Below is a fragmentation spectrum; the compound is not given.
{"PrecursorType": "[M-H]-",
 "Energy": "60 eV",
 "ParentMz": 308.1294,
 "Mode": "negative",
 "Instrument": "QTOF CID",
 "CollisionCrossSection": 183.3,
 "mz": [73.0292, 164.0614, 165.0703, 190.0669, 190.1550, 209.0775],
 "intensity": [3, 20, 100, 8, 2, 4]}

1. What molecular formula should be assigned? C19H19NO3
2. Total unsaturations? 11
3. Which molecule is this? 3-[(9H-fluoren-2-yl)formamido]-2-methylbutanoic acid
4. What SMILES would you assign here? CC(NC(=O)c1ccc2c(c1)Cc1ccccc1-2)C(C)C(=O)O
